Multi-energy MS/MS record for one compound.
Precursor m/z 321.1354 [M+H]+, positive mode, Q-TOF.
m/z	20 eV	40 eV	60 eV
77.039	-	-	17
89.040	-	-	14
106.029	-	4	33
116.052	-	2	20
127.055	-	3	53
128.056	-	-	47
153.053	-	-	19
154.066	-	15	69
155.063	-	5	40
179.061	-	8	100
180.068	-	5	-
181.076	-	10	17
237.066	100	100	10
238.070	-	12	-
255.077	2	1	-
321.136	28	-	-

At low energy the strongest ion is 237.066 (C14H9N2O2+), but at high energy 179.061 (C12H7N2+) outgrows it.
1. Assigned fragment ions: 237.066 C14H9N2O2+; 181.076 C12H9N2+; 179.061 C12H7N2+; 155.063 C10H7N2+; 77.039 C6H5+
2. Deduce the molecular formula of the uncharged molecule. C18H16N4O2
3. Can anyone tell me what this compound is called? N-(3-cyanopropyl)-3-(furan-2-yl)-1-phenyl-1H-pyrazole-5-carboxamide
4. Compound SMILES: N#CCCCNC(=O)c1cc(-c2ccco2)nn1-c1ccccc1
